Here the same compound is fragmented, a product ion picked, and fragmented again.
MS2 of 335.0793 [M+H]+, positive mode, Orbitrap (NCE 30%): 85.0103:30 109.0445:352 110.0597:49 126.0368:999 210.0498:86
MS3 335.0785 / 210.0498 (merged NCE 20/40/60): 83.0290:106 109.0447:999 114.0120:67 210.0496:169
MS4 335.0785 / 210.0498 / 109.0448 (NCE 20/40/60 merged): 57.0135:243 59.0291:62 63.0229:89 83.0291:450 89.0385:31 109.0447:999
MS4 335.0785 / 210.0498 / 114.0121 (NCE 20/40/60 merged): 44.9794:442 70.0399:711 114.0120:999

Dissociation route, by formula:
C15H16FN4S2+, minus C6H7NS gives C9H9FN3S+, minus C2H3N3S gives C7H6F+
C15H16FN4S2+, minus C6H7NS gives C9H9FN3S+, minus C6H5F gives C3H4N3S+
Which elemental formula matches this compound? C15H15FN4S2. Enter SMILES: Cc1ccsc1CNn1cnnc1SCc1ccccc1F. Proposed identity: 3-[(2-fluorobenzyl)sulfanyl]-N-[(3-methylthiophen-2-yl)methyl]-4H-1,2,4-triazol-4-amine.
